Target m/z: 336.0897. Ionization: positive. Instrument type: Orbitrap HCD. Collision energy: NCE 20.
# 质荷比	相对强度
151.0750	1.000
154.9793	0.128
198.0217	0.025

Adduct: [M+H]+
Formula: C16H17NO5S
Precursor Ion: C16H18NO5S+
Smiles: COc1ccc(CN(C)C(=O)c2ccc(C(=O)O)s2)c(OC)c1
